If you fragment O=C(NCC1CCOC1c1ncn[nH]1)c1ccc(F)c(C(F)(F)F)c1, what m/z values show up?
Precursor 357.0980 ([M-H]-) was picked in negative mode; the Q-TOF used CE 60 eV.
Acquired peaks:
strong (>30%): 108.056 [C5H6N3-]
medium (5-30%): 102.054 107.049 118.042 120.058 163.018 [C7H3F4-]
CCS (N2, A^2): 184.0
